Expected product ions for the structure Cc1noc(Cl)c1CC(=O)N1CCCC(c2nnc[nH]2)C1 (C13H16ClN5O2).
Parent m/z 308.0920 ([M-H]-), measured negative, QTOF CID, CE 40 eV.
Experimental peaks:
82.0419 8 C3H4N3-
149.0828 6 C7H9N4-
151.0994 100 C7H11N4-
203.0927 5
Collision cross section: 166.9
